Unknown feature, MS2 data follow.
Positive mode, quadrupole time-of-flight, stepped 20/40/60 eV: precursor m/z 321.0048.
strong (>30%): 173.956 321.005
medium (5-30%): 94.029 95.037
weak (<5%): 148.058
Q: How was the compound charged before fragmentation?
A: [M+H]+
Q: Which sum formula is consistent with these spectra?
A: C11H11BrF2N2O2
Q: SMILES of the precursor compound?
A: O(c1cncc(Br)c1)C1CCN(C(=O)C(F)F)C1
